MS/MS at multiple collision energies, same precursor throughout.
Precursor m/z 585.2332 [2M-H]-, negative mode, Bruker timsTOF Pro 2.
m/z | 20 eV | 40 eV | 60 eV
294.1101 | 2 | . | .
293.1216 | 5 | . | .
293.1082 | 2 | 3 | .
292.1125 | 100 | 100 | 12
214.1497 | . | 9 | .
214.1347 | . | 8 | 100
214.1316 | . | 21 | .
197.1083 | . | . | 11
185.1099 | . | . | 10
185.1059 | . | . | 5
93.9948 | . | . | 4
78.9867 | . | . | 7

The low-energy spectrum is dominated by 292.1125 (C14H18N3O2S-), the high-energy spectrum by 214.1347 (C13H16N3-).
Fragments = 292.1125 C14H18N3O2S-; 214.1347 C13H16N3-; 197.1083 C13H13N2-
Formula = C14H19N3O2S
Smiles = CS(=O)(=O)N1CCC(Cc2nc3ccccc3[nH]2)CC1
